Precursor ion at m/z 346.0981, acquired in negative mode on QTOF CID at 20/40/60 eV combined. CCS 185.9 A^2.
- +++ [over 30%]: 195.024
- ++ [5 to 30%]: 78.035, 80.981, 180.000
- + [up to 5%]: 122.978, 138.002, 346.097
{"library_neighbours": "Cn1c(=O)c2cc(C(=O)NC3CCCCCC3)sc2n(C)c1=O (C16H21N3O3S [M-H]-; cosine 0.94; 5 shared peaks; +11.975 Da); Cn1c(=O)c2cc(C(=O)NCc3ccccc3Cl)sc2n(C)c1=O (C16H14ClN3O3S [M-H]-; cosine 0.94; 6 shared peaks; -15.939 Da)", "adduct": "[M-H]-", "neutral_mass": "347.1052", "candidate_formulas": "C15H17N5O3S (+0.5 ppm), C14H21NO7S (+4.3 ppm), C10H23FN3O5PS (-7.6 ppm), C19H19ClFNO2 (-10.0 ppm); 80 CHNOPSFCl formulas within 10 ppm", "formula": "C15H17N5O3S", "precursor_ion": "C15H16N5O3S-", "fragments": "195.024 C8H7N2O2S-; 78.035 C5H4N-", "name": "N-[3-(1H-imidazol-1-yl)propyl]-1,3-dimethyl-2,4-dioxo-1H,2H,3H,4H-thieno[2,3-d]pyrimidine-6-carboxamide", "smiles": "Cn1c(=O)c2cc(C(=O)NCCCn3ccnc3)sc2n(C)c1=O"}
